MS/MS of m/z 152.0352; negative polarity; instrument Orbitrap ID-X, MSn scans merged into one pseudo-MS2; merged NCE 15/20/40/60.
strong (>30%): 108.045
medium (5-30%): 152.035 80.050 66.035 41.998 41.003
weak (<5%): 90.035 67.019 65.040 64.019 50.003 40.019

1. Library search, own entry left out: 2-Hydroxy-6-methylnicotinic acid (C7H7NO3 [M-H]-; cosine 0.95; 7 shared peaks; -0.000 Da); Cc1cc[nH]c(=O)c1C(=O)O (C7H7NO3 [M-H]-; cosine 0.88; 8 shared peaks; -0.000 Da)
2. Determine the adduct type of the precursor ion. [M-H]-
3. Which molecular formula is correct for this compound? C7H7NO3
4. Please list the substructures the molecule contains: carboxylic acid; pyridine
5. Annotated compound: 2-Hydroxy-6-methylisonicotinic acid
6. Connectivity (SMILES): Cc1cc(C(=O)O)cc(=O)[nH]1
